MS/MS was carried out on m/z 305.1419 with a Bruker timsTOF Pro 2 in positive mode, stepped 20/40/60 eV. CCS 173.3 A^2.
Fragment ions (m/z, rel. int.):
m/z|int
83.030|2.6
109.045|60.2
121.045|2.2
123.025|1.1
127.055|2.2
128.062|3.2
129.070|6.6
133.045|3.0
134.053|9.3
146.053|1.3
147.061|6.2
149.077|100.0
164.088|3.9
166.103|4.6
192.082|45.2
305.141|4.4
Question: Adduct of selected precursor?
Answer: [M+H]+
Question: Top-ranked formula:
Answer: C15H17FN4O2
Question: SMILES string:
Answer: c1cc(F)cc(C2CCN(C(=O)NCc3nonc3C)C2)c1
